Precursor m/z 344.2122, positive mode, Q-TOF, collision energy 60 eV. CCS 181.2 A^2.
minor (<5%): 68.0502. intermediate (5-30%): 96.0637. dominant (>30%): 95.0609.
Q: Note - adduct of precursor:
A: [M+H]+
Q: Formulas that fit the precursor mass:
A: C12H30FN5O3S (-1.2 ppm), C15H29N5O2S (+2.1 ppm), C17H30ClN3O2 (+6.6 ppm), C18H31FNO2P (-7.9 ppm); 26 CHNOPSFCl formulas within 10 ppm
Q: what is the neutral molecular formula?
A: C15H29N5O2S
Q: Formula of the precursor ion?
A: C15H30N5O2S+
Q: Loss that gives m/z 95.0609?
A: C10H23N3O2S
Q: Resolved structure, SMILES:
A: S(=O)(=O)(N(CCC)CCC)N1CCN(Cc2ccnn2C)CC1
